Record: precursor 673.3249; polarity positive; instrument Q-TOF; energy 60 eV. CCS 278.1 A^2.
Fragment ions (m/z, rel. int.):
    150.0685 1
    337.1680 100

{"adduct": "[2M+H]+", "formula": "C19H20N4O2", "smiles": "c1ccc(C2CCN(C(=O)c3cc(=O)[nH]c4ncn(C)c34)C2)c(C)c1", "name": "1-methyl-7-[3-(2-methylphenyl)pyrrolidine-1-carbonyl]-1H,4H,5H-imidazo[4,5-b]pyridin-5-one"}
